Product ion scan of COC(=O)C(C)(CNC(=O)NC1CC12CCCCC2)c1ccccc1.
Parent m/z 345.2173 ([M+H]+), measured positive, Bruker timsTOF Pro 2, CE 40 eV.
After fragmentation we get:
tall, above 30% of base peak	126.128,121.065,109.102
medium, 5-30%	134.097,160.076,117.071,105.071,191.071
